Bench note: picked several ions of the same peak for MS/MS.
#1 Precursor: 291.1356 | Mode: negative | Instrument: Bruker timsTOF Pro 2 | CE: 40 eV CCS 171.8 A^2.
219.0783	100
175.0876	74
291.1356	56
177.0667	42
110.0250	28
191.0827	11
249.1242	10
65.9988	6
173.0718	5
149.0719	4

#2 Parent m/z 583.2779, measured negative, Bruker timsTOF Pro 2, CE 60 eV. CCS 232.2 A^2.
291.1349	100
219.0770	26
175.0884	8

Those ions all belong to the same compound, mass 292.1429 from 291.1356 as [M-H]-, 292.1426 from 583.2779 as [2M-H]-.
formula: C15H20N2O4
fragments: from the [M-H]- precursor, 219.0783 C11H11N2O3-, 191.0827 C10H11N2O2-, 177.0667 C9H9N2O2-, 175.0876 C10H11N2O-, 110.0250 C5H4NO2-
name: 6-[3-(cyclopropylmethoxy)piperidine-1-carbonyl]pyridine-2,4-diol
smiles: C1(COC2CCCN(C(=O)c3cc(O)cc(O)n3)C2)CC1
